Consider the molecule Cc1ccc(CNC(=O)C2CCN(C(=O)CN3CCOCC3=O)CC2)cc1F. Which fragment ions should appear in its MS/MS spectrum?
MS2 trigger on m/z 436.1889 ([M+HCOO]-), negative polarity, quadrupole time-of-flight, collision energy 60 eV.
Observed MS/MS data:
strong (>30%): 249.142 [C14H18FN2O-]
medium (5-30%): 74.026 [C2H4NO2-] 142.087 [C7H12NO2-] 157.062 [C6H9N2O3-] 82.029 [C4H4NO-] 109.046 [C7H6F-] 247.125 [C14H16FN2O-] 232.115 [C14H15FNO-]
